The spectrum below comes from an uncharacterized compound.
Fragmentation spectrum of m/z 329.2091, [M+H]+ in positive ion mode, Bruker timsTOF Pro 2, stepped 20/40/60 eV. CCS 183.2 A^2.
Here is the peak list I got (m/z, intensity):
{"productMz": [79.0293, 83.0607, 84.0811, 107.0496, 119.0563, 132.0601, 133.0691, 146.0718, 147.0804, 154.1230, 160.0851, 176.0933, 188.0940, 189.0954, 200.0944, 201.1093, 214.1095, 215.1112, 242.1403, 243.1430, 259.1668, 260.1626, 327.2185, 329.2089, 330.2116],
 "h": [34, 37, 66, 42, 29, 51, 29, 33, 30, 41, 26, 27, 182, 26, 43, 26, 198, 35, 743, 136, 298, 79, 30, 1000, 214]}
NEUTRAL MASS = 328.2012
FRAGMENTS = 259.1668 C13H19N6+; 242.1403 C13H16N5+; 214.1095 C11H12N5+; 200.0944 C10H10N5+; 188.0940 C9H10N5+; 154.1230 C9H16NO+; 107.0496 C7H7O+; 84.0811 C5H10N+
DIAGNOSTIC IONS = 84.0811 = tetrahydropyridinium (piperidine type)
FORMULA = C17H24N6O
GROUPS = amide, aniline nitrogen, piperidine, pyrazole
SMILES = CCCC(=O)NC1CCCN(c2ccc(-n3ccc(C)n3)nn2)C1
